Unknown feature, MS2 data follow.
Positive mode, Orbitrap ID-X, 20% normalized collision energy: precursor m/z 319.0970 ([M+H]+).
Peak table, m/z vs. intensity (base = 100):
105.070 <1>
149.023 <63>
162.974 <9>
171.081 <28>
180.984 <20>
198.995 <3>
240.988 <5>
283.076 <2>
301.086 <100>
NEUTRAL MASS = 318.0892
PRECURSOR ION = C20H15O4+
FORMULA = C20H14O4
GROUPS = carboxylic acid; ketone; phenol; benzene ring
SMILES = O=C(O)c1ccccc1C(=O)c1ccc(O)c(-c2ccccc2)c1
NAME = Fendizoic acid
